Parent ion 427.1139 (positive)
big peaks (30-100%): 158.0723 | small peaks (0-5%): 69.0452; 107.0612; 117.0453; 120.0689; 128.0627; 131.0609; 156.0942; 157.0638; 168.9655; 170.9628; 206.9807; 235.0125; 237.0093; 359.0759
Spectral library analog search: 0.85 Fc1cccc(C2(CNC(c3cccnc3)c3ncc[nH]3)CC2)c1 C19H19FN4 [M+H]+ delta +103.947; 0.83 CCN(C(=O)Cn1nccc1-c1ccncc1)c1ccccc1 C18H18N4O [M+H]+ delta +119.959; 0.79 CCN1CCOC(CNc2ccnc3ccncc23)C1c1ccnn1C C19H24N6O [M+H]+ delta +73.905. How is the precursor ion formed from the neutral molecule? [M+H]+. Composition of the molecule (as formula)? C21H23BrN4O. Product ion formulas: 168.9655 C7H6Br+; 158.0723 C9H8N3+; 156.0942 C12H12+. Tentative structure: c1c[nH]c(C(NCC2(c3ccc(Br)cc3)CCOCC2)c2cccnc2)n1. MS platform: Bruker timsTOF Pro 2. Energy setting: 40 eV. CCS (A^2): 195.1.
